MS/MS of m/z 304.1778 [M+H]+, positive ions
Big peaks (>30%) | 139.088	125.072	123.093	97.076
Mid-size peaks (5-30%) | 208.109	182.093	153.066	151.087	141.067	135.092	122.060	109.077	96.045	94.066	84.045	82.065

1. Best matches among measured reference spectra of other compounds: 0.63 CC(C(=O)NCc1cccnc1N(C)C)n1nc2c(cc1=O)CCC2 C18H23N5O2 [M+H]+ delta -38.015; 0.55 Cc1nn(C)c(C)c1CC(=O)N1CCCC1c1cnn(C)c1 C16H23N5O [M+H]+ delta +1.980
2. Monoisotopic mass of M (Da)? 303.1695
3. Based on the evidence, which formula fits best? C15H21N5O2
4. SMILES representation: Cc1cc(C)n(C2CN(Cc3cc(=O)n(C)c(=O)n3C)C2)n1
5. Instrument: Bruker timsTOF Pro 2
6. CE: 40 eV
7. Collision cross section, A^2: 175.8
